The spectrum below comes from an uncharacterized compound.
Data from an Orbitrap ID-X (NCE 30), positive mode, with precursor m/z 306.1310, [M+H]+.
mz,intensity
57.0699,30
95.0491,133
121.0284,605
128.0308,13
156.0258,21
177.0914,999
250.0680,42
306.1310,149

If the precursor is [M+H]+, then M = 306.1310 - 1.0073 = 305.1237 Da.
Mass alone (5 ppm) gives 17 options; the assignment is C17H17F2NO2, error +3.2 ppm, RDBE 9.
What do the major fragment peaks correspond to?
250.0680 C13H10F2NO2+, loss of butene (C4H8)
177.0914 C11H13O2+, loss of C6H5F2N
121.0284 C7H5O2+, loss of C10H13F2N
95.0491 C6H7O+, loss of C11H11F2NO
57.0699 C4H9+, loss of C13H9F2NO2; butyl cation
Assign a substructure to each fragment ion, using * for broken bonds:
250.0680 *Oc1ccc(C(=O)Nc2ccc(F)cc2F)cc1
177.0914 *C(=O)c1ccc(OCCCC)cc1
121.0284 *Oc1ccc(C(*)=O)cc1
95.0491 *Oc1ccc(*)cc1
The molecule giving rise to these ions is CCCCOc1ccc(C(=O)Nc2ccc(F)cc2F)cc1 (C17H17F2NO2).
So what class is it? Benzenoids > Benzene and substituted derivatives > Anilides
